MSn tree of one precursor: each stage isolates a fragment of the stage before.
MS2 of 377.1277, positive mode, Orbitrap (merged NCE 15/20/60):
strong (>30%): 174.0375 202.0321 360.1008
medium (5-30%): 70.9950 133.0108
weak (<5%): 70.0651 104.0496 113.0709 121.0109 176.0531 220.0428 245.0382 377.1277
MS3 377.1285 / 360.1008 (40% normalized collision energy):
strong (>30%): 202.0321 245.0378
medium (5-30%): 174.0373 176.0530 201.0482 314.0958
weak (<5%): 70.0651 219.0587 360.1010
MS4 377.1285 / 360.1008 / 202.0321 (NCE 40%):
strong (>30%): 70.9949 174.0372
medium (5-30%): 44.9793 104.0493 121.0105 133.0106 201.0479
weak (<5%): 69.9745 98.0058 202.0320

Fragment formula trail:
C17H21N4O4S+, minus H3N gives C17H18N3O4S+, minus C6H10N2O3 gives C11H8NOS+
What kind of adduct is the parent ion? [M+H]+. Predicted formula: C17H20N4O4S. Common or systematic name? EiM08-03954. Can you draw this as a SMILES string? C(CCCNC(N)=O)(NC(=O)c1sc(-c2ccccc2)nc1C)C(=O)O.
